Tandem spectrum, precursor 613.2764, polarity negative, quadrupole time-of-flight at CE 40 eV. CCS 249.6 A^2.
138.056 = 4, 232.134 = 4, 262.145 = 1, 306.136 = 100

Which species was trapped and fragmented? [2M-H]-. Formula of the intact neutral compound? C16H21NO5. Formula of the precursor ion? C32H41N2O10-. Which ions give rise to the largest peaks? 306.136 C16H20NO5-; 232.134 C14H18NO2-; 138.056 C7H8NO2-. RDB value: 7. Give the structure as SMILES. c1(C)coc(C)c1C(=O)NC1CCOC2(C1)CC(C(=O)O)C2. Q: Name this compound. 8-(2,4-dimethylfuran-3-amido)-5-oxaspiro[3.5]nonane-2-carboxylic acid.
